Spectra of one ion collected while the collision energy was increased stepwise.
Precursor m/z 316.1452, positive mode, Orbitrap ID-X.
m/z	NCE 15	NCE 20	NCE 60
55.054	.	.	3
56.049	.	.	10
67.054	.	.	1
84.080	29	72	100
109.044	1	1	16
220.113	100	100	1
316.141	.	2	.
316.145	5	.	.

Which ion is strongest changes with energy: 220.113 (C13H15FNO+) at the low end, 84.080 (C5H10N+) at the high end.
Precursor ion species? [M+H]+. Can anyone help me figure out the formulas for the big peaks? 220.113 C13H15FNO+, 109.044 C7H6F+, 84.080 C5H10N+, 56.049 C3H6N+. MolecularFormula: C17H18FN3O2. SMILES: O=C(Cc1ccc(F)cc1)N1CCCC(Oc2cnccn2)C1.
